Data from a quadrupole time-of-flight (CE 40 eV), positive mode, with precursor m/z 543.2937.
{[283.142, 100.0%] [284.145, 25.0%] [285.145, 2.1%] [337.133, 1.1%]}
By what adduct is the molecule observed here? [2M+Na]+. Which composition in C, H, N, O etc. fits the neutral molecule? C15H20N2O2. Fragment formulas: 283.142 C15H20N2NaO2+.
